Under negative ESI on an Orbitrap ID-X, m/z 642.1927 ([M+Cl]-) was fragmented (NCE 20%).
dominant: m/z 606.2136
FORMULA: C32H32F3N5O2S
FRAGMENTS: 606.2136 C32H31F3N5O2S-
NEUTRAL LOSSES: ClH (hydrogen chloride) to 606.2136
RDBE: 18
SMILES: CCN1CCN(Cc2ccc(NC(=O)c3ccc(C)c(NC(=O)c4cncc(-c5cccs5)c4)c3)cc2C(F)(F)F)CC1
NAME: ALW-II-41-27
